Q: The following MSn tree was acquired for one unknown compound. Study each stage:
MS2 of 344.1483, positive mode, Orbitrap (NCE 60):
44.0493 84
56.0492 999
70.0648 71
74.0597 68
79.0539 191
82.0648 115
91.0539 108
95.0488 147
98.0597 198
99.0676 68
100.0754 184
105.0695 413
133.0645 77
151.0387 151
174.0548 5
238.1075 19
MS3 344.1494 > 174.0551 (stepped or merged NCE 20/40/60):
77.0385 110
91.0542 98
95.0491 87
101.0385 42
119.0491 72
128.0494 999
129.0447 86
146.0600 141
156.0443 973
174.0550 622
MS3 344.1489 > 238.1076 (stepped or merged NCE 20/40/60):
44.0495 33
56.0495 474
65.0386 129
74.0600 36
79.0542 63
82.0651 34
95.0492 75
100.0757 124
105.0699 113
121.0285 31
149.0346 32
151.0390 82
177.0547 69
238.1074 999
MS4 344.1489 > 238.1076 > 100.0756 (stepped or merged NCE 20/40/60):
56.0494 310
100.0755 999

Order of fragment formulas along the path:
C19H22NO5+ -(C9H14O3)-> C10H8NO2+
C19H22NO5+ -(C7H6O)-> C12H16NO4+ -(C7H6O3)-> C5H10NO+
- Adduct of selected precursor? [M+H]+
- Write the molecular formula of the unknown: C19H21NO5
- Molecular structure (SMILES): O=C(O)c1ccc(OCC(O)CN2CCOc3ccccc3C2)cc1
